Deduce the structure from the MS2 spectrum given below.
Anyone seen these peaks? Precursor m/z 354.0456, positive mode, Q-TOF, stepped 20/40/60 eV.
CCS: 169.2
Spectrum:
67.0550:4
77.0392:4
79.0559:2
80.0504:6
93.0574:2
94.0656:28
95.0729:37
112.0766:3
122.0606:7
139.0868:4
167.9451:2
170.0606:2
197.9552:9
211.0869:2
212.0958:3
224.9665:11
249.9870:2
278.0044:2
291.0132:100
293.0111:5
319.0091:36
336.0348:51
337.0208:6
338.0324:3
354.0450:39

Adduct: [M+H]+
Neutral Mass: 353.0375
Neutral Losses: H2O (water) to 336.0348
Diagnostic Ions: 77.0392 = phenyl
Formula: C14H16BrN3O3
Smiles: NC(=O)CC1(O)CCCN(c2noc3ccc(Br)cc23)C1
